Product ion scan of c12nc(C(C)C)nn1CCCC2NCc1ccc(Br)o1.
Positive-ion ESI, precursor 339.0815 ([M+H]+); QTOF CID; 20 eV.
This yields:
abundant (above 30% of base peak): 158.9443 [C5H4BrO+]. less abundant (5-30%): 164.1185 [C9H14N3+] 193.1453 [C10H17N4+] 259.1560 [C14H19N4O+] 339.0818 [C14H20BrN4O+]. low abundance (below 5%): 130.9497 [C4H4Br+].
